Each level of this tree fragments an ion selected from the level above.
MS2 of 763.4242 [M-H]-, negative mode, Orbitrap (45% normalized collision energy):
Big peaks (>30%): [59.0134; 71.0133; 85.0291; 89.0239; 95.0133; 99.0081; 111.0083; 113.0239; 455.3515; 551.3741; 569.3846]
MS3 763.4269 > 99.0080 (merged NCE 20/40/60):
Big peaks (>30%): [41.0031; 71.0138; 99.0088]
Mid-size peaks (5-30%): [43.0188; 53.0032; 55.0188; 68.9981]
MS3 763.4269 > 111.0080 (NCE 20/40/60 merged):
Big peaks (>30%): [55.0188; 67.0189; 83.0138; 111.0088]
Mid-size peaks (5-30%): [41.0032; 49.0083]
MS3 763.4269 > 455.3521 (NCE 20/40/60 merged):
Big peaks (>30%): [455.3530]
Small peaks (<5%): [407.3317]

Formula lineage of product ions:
C41H63O13- -(C37H60O10)-> C4H3O3-
C41H63O13- -(C36H60O10)-> C5H3O3-
C41H63O13- -(C11H16O10)-> C30H47O3-
FORMULA: C41H64O13
SMILES: CC1(C)CCC2(C(=O)O)CCC3(C)C(=CCC4C5(C)CCC(OC6OC(C(=O)O)C(O)C(OC7OCC(O)C(O)C7O)C6O)C(C)(C)C5CCC43C)C2C1
NAME: Momordin Ic
